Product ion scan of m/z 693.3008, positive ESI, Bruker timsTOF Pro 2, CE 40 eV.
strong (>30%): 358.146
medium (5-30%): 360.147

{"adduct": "[2M+Na]+", "formula": "C18H25NO3S"}
